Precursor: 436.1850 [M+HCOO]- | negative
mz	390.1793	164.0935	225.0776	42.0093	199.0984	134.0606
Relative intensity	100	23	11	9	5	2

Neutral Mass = 391.1869
Candidate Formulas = C19H21N9O (-0.3 ppm), C14H32F2N3O3PS (-0.5 ppm), C23H28ClF2N (-2.7 ppm), C17H33Cl2F2NO2 (+3.0 ppm); 39 CHNOPSFCl formulas within 5 ppm
Formula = C19H21N9O
Groups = amide, benzene ring
Smiles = CC1=C(C(=O)Nc2cccc(-c3n[nH]c(C4CC4)n3)c2)C(C)n2nnnc2N1C
Instrument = Orbitrap ID-X
Collision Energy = NCE 15/20/60 merged
